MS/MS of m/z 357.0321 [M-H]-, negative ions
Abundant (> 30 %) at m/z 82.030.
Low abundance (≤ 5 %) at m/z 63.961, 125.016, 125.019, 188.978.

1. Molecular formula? C14H15ClN2O5S
2. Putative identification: 5-chloro-2-methyl-3-{methyl[(5-methyl-1,2-oxazol-3-yl)methyl]sulfamoyl}benzoic acid
3. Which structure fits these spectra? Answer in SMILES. Cc1cc(CN(C)S(=O)(=O)c2cc(Cl)cc(C(=O)O)c2C)no1
4. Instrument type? Bruker timsTOF Pro 2
5. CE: 60 eV
6. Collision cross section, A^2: 172.6
